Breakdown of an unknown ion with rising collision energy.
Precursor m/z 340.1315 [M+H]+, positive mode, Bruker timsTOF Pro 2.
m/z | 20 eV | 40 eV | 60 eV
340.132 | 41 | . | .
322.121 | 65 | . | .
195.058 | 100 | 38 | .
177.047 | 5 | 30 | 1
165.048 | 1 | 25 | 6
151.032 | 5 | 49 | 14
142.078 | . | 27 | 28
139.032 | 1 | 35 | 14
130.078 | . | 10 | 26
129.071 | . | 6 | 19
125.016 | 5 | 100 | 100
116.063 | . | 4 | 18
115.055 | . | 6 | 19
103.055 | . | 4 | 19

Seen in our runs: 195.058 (C11H12ClO+) tops the low-energy scan, 125.016 (C7H6Cl+) tops the high-energy scan.
- Product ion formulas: 322.121 C17H21ClNO3+, 195.058 C11H12ClO+, 177.047 C11H10Cl+, 165.048 C10H10Cl+, 151.032 C9H8Cl+, 142.078 C11H10+, 139.032 C8H8Cl+, 130.078 C10H10+
- What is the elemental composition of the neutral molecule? C17H22ClNO4
- Elucidated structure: C1(C(=O)NCC(C)(C)C(=O)O)(c2ccccc2Cl)CCOCC1
- Annotated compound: 3-{[4-(2-chlorophenyl)oxan-4-yl]formamido}-2,2-dimethylpropanoic acid
